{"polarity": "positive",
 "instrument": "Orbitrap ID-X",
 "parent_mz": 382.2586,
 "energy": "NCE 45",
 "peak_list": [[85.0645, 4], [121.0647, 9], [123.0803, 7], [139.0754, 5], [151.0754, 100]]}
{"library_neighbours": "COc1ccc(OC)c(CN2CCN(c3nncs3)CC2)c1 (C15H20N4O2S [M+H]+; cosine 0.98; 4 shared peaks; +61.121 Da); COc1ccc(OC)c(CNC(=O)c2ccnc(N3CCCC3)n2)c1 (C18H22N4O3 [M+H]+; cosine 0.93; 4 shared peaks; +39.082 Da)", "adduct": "[M+H]+", "candidate_formulas": "C21H35NO5 (-0.5 ppm), C15H36N5O4P (+2.2 ppm), C18H36FNO6 (-3.5 ppm), C22H31N5O (-4.0 ppm), C14H33ClFN9 (-4.8 ppm); 12 CHNOPSFCl formulas within 5 ppm", "formula": "C21H35NO5", "smiles": "COc1ccc(OC)c(COCC(O)CN2C(C)(C)CC(O)CC2(C)C)c1"}
